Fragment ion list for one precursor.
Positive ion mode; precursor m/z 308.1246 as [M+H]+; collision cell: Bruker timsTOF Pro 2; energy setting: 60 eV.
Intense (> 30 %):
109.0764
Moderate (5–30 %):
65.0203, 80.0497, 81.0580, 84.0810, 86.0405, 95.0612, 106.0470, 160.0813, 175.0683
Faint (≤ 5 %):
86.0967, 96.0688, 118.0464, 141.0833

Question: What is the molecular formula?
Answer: C12H19F2N3O2S
Question: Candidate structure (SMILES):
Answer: Cc1nn(CC(F)F)c(C)c1S(=O)(=O)N1CCCCC1
